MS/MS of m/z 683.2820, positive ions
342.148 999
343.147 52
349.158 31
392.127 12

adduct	[2M+H]+
formula	C18H19N3O4
instrument	Bruker timsTOF Pro 2
collision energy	20 eV
ccs	265.3
